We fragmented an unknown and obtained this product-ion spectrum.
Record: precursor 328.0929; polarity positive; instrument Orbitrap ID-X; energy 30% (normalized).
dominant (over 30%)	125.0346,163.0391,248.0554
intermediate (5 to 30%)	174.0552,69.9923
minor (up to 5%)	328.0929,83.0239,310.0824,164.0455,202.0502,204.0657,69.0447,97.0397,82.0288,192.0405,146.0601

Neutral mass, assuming [M+H]+: 328.0929 - 1.0073 = 327.0856 Da.
36 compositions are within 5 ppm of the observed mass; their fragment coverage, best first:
C16H13N3O5 +0.3 ppm, 100%
C14H15F2N3O2S +1.0 ppm, 100%
C8H15ClFN7O4 -0.6 ppm, 99%
C13H14FN3O6 -3.2 ppm, 99%
Equal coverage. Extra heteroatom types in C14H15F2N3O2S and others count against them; C16H13N3O5 stands (+0.3 ppm, RDBE 12).
Working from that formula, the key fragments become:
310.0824 C16H12N3O4+, loss of water (H2O)
174.0552 C10H8NO2+, loss of C6H6N2O3
125.0346 C5H5N2O2+, loss of C11H9NO3
83.0239 C3H3N2O+, loss of C13H11NO4
Match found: C16H13N3O5 / Cc1cc(NC(=O)c2cc(-c3ccc4c(c3)OCCO4)on2)no1
